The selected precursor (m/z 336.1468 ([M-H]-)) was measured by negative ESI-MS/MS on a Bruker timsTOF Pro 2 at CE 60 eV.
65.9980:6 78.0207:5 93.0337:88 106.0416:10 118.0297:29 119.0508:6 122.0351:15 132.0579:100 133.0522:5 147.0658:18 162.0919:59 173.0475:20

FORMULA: C18H19N5O2
FRAGMENTS: 173.0475 C8H5N4O-; 162.0919 C10H12NO-; 132.0579 C7H6N3-; 118.0297 C7H4NO-; 93.0337 C6H5O-
RDBE: 12
GROUPS: phenol, urea, benzene ring, pyridine, pyrrolidine
SMILES: Cc1nc2ccc(NC(=O)N3CCCC3c3ccc(O)cc3)cn2n1
NAME: 2-(4-hydroxyphenyl)-N-{2-methyl-[1,2,4]triazolo[1,5-a]pyridin-6-yl}pyrrolidine-1-carboxamide
